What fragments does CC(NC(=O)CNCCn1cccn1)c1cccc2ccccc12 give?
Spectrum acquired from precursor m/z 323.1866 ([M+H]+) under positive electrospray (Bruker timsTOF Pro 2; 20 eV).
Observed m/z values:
101.0712[2] "C4H9N2O+",124.0874[8] "C6H10N3+",155.0862[100] "C12H11+",169.1091[18] "C7H13N4O+",323.1869[11] "C19H23N4O+"
